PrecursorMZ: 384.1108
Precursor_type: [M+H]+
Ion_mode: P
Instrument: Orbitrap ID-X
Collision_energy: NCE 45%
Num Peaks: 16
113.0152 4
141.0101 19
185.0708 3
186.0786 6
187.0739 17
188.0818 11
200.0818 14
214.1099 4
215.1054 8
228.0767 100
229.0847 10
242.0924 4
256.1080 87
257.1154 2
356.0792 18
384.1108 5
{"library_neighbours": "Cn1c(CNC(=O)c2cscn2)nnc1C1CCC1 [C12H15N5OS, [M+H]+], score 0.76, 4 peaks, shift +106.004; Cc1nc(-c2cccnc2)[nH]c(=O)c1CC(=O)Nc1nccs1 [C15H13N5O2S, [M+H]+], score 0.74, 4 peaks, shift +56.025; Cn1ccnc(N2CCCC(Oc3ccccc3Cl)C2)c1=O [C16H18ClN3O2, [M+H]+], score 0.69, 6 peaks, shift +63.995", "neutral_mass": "383.1037", "formula": "C20H18ClN3O3", "fragments": "356.0792 C18H15ClN3O3+; 256.1080 C14H14N3O2+; 228.0767 C12H10N3O2+; 187.0739 C10H9N3O+; 141.0101 C7H6ClO+", "groups": "amide, benzene ring, aryl chloride", "smiles": "c1c(NC(=O)COc2ccc(Cl)cc2)cccc1-c1ccc(OCC)nn1"}
